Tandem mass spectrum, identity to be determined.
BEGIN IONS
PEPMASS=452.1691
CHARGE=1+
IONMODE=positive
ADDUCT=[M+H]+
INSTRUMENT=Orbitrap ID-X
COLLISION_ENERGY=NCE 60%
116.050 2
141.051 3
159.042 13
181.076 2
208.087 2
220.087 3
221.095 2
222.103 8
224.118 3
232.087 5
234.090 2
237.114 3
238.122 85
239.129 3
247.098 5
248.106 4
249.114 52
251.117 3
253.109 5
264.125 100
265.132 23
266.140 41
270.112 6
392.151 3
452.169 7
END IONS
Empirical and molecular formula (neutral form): C24H20F3N5O. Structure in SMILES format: Cn1cc(-c2ccc3c(c2)CCN3C(=O)Cc2cccc(C(F)(F)F)c2)c2c(N)ncnc21.
